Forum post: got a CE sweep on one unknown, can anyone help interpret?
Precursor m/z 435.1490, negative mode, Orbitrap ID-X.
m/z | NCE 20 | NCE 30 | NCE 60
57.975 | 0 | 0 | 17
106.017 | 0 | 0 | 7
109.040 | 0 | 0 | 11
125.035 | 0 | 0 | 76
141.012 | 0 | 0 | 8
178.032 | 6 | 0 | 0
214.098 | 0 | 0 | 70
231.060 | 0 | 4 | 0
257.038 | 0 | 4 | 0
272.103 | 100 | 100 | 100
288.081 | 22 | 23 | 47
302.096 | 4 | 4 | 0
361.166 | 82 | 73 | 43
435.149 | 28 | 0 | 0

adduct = [M-H]-
formula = C23H24N4O3S
smiles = Cc1ccc(NC(=O)c2cnc(SCC(=O)NCc3ccccc3)n(C)c2=O)cc1C
